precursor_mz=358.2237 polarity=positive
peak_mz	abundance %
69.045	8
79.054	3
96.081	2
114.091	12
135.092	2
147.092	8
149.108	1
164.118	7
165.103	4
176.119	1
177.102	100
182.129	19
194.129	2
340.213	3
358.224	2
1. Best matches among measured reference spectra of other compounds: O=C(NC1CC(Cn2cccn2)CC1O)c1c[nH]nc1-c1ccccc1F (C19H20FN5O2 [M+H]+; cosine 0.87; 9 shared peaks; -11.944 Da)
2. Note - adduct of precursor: [M+H]+
3. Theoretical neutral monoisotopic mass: 357.2165
4. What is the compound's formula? C19H27N5O2
5. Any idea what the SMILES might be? O=C(CCc1n[nH]c2c1CCCC2)NC1CC(Cn2cccn2)CC1O
6. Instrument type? Orbitrap ID-X
7. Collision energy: 30% (normalized)
